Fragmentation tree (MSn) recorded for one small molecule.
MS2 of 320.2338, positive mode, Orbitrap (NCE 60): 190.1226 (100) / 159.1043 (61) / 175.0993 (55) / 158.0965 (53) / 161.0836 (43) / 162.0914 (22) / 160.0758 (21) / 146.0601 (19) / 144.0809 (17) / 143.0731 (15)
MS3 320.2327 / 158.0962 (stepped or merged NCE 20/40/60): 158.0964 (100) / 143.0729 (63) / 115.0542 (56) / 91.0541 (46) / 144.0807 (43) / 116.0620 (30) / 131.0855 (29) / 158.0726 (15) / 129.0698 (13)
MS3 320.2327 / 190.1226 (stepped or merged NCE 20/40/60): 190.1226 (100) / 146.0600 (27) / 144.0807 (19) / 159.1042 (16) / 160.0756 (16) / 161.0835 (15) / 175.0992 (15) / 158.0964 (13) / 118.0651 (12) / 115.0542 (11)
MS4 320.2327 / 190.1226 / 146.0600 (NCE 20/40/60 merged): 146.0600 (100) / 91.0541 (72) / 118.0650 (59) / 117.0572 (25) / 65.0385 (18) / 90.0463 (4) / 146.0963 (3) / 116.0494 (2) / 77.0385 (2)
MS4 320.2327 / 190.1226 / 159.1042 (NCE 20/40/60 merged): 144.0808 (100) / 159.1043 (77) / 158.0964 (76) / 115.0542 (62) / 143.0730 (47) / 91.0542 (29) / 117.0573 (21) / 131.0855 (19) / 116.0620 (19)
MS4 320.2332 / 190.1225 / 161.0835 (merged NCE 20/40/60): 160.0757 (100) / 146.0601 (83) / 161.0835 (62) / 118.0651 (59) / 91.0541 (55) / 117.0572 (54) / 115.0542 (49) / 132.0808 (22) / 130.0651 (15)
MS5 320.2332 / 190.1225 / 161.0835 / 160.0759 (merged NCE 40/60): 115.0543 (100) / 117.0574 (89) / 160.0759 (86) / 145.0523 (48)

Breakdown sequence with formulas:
C18H30N3O2+, minus C7H18N2O2 gives C11H12N+
C18H30N3O2+, minus C6H14N2O gives C12H16NO+, minus C3H8 gives C9H8NO+
C18H30N3O2+, minus C6H14N2O gives C12H16NO+, minus CH3O gives C11H13N+
C18H30N3O2+, minus C6H14N2O gives C12H16NO+, minus C2H5 gives C10H11NO+, minus H gives C10H10NO+
1. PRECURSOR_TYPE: [M+H]+
2. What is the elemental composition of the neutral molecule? C18H29N3O2
3. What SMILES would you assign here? COc1c(N)ccc2c1CCCC(N1CCN(CCO)CC1)C2
